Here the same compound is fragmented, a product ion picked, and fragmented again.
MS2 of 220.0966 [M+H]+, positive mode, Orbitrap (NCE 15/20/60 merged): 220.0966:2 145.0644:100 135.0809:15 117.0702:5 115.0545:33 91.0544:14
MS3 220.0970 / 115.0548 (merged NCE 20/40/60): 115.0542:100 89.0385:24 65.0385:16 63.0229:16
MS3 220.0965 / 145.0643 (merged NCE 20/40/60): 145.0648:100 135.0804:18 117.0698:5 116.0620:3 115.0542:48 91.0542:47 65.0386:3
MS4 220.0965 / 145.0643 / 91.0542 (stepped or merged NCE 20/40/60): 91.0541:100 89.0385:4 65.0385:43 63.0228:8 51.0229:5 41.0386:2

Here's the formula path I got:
C12H14NO3+, minus C3H7NO3 gives C9H7+
C12H14NO3+, minus C2H5NO2 gives C10H9O+, minus C3H2O gives C7H7+
- From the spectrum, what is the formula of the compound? C12H13NO3
- Proposed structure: O=C(O)CNC(=O)c1ccc2c(c1)CCC2
